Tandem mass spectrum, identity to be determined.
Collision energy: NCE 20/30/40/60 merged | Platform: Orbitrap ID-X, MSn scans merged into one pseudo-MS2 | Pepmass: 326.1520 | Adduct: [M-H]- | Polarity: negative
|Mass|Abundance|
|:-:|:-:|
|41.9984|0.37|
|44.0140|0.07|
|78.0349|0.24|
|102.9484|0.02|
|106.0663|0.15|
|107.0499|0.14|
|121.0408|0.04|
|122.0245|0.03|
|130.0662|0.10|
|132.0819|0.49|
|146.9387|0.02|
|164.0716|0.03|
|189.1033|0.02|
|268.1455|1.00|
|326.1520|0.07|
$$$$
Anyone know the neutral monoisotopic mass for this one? 327.1583
Which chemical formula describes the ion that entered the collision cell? C18H20N3O3-
Annotated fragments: 268.1455 C16H18N3O-, 132.0819 C9H10N-, 130.0662 C9H8N-, 107.0499 C7H7O-, 106.0663 C7H8N-, 78.0349 C5H4N-, 44.0140 CH2NO-, 41.9984 CNO-
Identify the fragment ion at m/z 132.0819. C9H10N-
What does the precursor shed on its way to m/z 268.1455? C2H2O2
Substructure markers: 41.9984 = cyanate
Candidate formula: C18H21N3O3
Double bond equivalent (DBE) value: 10
Which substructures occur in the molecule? amide, benzene ring, pyridine
Name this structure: N-[3-(2-p-Tolyloxy-acetylamino)-propyl]-nicotinamide
Top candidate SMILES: Cc1ccc(OCC(=O)NCCCNC(=O)c2cccnc2)cc1
